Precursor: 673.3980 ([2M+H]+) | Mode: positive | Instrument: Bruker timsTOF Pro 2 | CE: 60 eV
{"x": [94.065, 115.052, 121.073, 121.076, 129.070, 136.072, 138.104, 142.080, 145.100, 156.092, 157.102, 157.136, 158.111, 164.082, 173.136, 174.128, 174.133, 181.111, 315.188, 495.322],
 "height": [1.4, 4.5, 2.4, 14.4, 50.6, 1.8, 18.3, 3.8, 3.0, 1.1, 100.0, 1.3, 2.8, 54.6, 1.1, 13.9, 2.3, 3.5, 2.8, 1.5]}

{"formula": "C20H24N4O", "fragments": "174.128 C12H16N+, 164.082 C8H10N3O+, 157.102 C12H13+, 142.080 C11H10+, 138.104 C7H12N3+, 129.070 C10H9+, 121.076 C7H9N2+", "smiles": "O=C(NCC1CC12CCc1ccccc12)NC1CCc2[nH]ncc2C1"}
